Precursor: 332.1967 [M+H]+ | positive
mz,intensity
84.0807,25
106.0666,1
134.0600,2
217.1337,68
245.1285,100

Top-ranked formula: C18H25N3O3. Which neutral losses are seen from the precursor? C4H9NO (morpholine) to 245.1285. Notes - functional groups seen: amide; pyridine; piperidine; morpholine. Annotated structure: CC(C(=O)N1CCCCC1C(=O)N1CCOCC1)c1cccnc1. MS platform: Orbitrap ID-X. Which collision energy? NCE 20%.
